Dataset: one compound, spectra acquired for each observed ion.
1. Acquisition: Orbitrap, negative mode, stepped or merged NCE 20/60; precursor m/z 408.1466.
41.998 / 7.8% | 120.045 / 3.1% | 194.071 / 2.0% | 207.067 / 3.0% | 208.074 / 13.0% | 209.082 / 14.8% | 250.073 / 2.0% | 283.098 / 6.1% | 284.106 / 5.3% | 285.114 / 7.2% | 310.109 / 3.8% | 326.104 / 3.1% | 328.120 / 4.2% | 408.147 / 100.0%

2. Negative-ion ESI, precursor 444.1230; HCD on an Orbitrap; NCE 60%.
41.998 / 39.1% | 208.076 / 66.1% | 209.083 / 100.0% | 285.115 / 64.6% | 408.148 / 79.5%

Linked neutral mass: 409.1539 from 408.1466 as [M-H]-, 409.1536 from 444.1230 as [M+Cl]-
Q: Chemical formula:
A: C24H19N5O2
Q: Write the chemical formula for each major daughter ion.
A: from the [M+Cl]- precursor, 408.148 C24H18N5O2-, 285.115 C18H13N4-, 209.083 C12H9N4-, 41.998 CNO-
Q: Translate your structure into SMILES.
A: O=C(NCc1ccco1)c1cccc(Nc2c(-c3ccccc3)nc3cnccn23)c1
Q: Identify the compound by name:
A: N-[(FURAN-2-YL)METHYL]-3-({2-PHENYLIMIDAZO[1,2-A]PYRAZIN-3-YL}AMINO)BENZAMIDE
